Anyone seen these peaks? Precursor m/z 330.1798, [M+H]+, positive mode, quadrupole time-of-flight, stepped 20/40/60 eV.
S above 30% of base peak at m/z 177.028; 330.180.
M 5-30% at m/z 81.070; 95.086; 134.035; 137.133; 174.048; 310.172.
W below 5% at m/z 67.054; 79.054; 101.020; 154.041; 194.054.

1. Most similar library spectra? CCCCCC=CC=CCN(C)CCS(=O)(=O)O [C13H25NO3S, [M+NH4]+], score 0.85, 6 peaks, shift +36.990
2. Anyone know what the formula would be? C16H22F3N3O
3. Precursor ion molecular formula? C16H23F3N3O+
4. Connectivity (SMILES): O=C(c1cnn(C)c1C(F)(F)F)N1CC2(C)CC1CC(C)(C)C2
